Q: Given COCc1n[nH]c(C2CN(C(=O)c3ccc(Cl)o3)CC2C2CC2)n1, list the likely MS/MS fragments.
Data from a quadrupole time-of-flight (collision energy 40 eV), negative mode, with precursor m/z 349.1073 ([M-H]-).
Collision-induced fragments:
178.0986 / 5 "C9H12N3O-"
189.1148 / 3 "C10H13N4-"
191.1299 / 3 "C10H15N4-"
192.1146 / 9 "C10H14N3O-"
219.1253 / 7 "C11H15N4O-"
221.1413 / 100 "C11H17N4O-"
257.1406 / 2 "C14H17N4O-"
349.1074 / 7 "C16H18ClN4O3-"
